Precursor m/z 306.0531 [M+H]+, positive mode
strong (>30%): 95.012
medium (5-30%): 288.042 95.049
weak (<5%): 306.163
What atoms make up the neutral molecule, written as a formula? C15H12ClNO4. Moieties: lactam; ketone; alcohol; benzene ring; furan; aryl chloride. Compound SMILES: Cc1ccc(Cl)c2c1NC(=O)C2(O)CC(=O)c1ccco1. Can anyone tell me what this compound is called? 4-chloro-3-[2-(furan-2-yl)-2-oxoethyl]-3-hydroxy-7-methyl-1,3-dihydro-2H-indol-2-one. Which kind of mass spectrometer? Orbitrap ID-X. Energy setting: NCE 15%.
